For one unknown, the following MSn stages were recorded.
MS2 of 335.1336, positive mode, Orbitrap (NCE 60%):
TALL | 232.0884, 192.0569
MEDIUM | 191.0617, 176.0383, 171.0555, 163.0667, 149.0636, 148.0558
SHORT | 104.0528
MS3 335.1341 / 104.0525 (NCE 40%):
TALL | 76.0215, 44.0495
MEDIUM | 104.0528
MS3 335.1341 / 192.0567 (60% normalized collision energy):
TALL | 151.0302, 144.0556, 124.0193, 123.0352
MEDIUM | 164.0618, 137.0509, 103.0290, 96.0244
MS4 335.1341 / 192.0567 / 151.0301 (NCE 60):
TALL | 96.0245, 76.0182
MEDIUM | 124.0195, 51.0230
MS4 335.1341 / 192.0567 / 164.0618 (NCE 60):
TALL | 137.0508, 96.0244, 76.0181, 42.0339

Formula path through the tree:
C16H20FN4OS+, minus C12H10FN3O gives C4H10NS+
1. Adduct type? [M+H]+
2. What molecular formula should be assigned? C16H19FN4OS
3. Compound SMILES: C1CN(C(=O)Nc2ccc(-n3nc(C)cc3C)c(F)c2)CCS1
